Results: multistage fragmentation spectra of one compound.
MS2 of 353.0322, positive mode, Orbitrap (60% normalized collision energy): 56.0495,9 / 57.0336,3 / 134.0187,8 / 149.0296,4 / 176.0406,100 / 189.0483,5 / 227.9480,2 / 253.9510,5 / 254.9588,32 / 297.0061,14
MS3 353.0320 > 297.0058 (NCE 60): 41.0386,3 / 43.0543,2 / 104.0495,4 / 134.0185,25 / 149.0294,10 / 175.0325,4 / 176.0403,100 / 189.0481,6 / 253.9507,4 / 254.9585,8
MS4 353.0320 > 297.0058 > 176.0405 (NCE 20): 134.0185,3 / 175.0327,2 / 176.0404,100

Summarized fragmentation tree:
C15H18BrN2OS+ -(C3H4O)-> C12H14BrN2S+
adduct	[M+H]+
formula	C15H17BrN2OS
smiles	CCCN(C(=O)CC)c1nc(-c2cccc(Br)c2)cs1
